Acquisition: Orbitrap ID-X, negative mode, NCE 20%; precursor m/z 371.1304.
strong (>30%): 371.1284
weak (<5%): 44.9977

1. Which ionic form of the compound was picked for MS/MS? [M-H]-
2. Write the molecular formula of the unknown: C17H17F5N4
